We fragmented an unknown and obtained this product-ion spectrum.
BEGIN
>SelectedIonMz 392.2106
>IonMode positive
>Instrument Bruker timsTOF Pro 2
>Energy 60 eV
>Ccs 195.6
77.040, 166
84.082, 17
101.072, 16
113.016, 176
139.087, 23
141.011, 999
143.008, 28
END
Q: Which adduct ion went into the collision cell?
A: [M+H]+
Q: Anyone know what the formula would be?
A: C21H30ClN3O2
Q: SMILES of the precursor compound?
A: O=C1NCCCN1C1CCN(Cc2cc(Cl)ccc2OC2CCCC2)CC1
